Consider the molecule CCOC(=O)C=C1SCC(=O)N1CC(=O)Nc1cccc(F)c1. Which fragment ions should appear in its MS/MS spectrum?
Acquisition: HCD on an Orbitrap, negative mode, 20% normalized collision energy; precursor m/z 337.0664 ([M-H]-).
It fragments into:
  m/z (Th)       Int. annotation
--------------------------------
   72.9754          3     C2HOS-
  110.0411          7    C6H5FN-
  129.9969         28  C4H4NO2S-
  153.9970         34  C6H4NO2S-
  184.0074         10  C7H6NO3S-
  186.0232         23  C7H8NO3S-
  200.0392          6 C8H10NO3S-
  206.0625         21
  217.0422         28 C11H6FN2O2-
  226.0183         91  C9H8NO4S-
  235.0528          9 C11H8FN2O3-
  263.0842         49 C13H12FN2O3-
  291.0252         15 C13H8FN2O3S-
  337.0675        100 C15H14FN2O4S-
